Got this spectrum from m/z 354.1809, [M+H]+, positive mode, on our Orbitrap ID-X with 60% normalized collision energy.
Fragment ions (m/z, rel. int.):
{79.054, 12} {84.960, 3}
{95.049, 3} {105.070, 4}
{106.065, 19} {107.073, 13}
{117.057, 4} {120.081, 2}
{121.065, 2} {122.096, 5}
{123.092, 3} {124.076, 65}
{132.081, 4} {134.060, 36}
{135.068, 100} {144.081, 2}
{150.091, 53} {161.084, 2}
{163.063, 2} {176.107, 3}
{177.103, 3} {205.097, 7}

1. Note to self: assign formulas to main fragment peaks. 205.097 C11H13N2O2+; 150.091 C9H12NO+; 135.068 C8H9NO+; 134.060 C8H8NO+; 122.096 C8H12N+; 107.073 C7H9N+; 106.065 C7H8N+; 79.054 C6H7+
2. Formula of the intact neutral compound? C20H23N3O3
3. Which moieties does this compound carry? amide; lactam; methoxy; benzene ring; pyridine
4. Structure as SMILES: COc1ccc(C)cc1N1CC(C(=O)NCc2cccc(C)n2)CC1=O
